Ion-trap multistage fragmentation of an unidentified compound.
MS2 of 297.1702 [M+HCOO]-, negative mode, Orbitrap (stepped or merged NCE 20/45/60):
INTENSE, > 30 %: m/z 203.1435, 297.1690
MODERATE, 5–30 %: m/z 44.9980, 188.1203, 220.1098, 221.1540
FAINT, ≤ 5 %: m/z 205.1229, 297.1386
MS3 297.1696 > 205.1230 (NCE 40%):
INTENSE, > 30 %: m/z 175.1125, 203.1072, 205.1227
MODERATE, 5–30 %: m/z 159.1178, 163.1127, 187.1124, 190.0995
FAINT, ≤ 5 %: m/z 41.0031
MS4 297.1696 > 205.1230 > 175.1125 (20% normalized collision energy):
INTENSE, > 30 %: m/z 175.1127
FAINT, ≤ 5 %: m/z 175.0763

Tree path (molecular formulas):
C16H25O5- -(C3H8O3)-> C13H17O2- -(CH2O)-> C12H15O-
What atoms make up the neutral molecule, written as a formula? C15H24O3. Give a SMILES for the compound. CC1=CC(=O)C2C(C)(C)CC(O)CC2(C)C1CO. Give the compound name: 2alpha,11-dihydroxy-6-oxodrim-7-ene.
